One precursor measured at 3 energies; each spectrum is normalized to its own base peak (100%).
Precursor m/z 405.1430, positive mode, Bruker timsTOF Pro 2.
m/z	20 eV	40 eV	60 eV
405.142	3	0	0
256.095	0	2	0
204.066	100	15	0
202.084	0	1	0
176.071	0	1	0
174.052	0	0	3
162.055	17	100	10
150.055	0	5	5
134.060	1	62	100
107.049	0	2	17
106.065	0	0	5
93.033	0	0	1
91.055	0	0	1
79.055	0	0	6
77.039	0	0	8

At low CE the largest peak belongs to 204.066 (C11H10NO3+); by high CE, 134.060 (C8H8NO+) is largest.
{"adduct": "[M+H]+", "fragments": "204.066 C11H10NO3+, 162.055 C9H8NO2+, 134.060 C8H8NO+, 107.049 C7H7O+", "formula": "C21H19F3N2O3", "smiles": "O=C(CCN1C(=O)COc2ccccc21)N1CCCc2cc(C(F)(F)F)ccc21"}
